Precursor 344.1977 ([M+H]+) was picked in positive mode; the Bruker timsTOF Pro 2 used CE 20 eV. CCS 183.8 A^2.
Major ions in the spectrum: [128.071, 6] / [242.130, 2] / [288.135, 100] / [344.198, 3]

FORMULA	C19H25N3O3
PRECURSOR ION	C19H26N3O3+
FRAGMENTS	288.135 C15H18N3O3+; 128.071 C6H10NO2+
GROUPS	ester; tertiary amine; benzene ring; pyrrolidine; pyrimidine
SMILES	Cn1c(CN2CCCC2C(=O)OC(C)(C)C)nc2ccccc2c1=O
